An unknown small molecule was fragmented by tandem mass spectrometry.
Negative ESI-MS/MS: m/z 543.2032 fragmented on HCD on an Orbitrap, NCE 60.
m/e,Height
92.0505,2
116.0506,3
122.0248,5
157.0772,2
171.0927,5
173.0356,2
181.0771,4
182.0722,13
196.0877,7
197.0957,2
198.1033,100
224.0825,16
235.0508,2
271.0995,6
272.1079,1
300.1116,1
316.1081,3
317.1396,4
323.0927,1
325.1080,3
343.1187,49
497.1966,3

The [M+HCOO]- assignment implies a neutral mass of 543.2032 - 44.9982 = 498.2050 Da.
A 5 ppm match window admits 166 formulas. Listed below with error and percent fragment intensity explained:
C24H30N6O4S +0.1 ppm, 100%
C22H24F2N10O2 -0.4 ppm, 100%
C27H27ClN8 +0.6 ppm, 100%
C32H26N4O2 -1.2 ppm, 100%
Fragment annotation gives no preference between C32H26N4O2 and C27H27ClN8; C32H26N4O2 is the formula (-1.2 ppm, RDBE 22).
Explained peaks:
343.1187 C20H15N4O2-, loss of C13H12O2
317.1396 C19H17N4O-, loss of C14H10O3
271.0995 C17H11N4-, loss of C16H16O4
224.0825 C13H10N3O-, loss of C20H17NO3
198.1033 C12H12N3-, loss of C21H15NO4
196.0877 C12H10N3-, loss of C21H17NO4
182.0722 C11H8N3-, loss of C22H19NO4
181.0771 C12H9N2-, loss of C21H18N2O4
171.0927 C11H11N2-, loss of C22H16N2O4
Pieces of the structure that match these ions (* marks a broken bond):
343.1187 *C(=O)Nc1ccc(C(=O)N2CCc3[nH]c(C)nc3-c3ccccc32)cc1
317.1396 *Nc1ccc(C(=O)N2CCc3[nH]c(C)nc3-c3ccccc32)cc1
224.0825 *C(=O)N1CCc2[nH]c(C)nc2-c2ccccc21
198.1033 *N1CCc2[nH]c(C)nc2-c2ccccc21
Class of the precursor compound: Benzenoids > Benzene and substituted derivatives > Anilides
The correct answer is Conivaptan, C32H26N4O2, SMILES Cc1nc2c([nH]1)CCN(C(=O)c1ccc(NC(=O)c3ccccc3-c3ccccc3)cc1)c1ccccc1-2.
